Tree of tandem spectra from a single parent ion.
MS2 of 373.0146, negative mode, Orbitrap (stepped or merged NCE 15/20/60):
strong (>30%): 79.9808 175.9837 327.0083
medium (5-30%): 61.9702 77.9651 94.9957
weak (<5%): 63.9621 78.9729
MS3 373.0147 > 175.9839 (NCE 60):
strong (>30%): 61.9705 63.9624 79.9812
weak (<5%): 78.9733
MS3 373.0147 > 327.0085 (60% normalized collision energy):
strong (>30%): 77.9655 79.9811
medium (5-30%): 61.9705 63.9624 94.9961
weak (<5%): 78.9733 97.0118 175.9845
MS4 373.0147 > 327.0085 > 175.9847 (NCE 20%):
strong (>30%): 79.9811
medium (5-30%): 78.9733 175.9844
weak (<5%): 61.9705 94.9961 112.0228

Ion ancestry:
C11H12F3N2O5S2- -(CH2O2)-> C10H10F3N2O3S2- -(C5H4F3NO)-> C5H6NO2S2-
Q: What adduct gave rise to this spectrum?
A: [M+HCOO]-
Q: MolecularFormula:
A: C10H11F3N2O3S2
Q: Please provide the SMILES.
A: FC(F)(F)C1(NC(=O)Cc2ccc(S(N)(=O)=O)s2)CC1
